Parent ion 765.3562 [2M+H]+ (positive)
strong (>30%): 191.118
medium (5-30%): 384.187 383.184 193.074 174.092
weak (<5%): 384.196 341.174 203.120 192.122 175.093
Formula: C19H22N6O3
Smiles: N1(Cc2nc3c(=O)n(C)c(=O)n(C)c3[nH]2)CCNC(=O)CC1c1ccccc1
Instrument: Bruker timsTOF Pro 2
Collision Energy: 40 eV
Ccs: 260.8
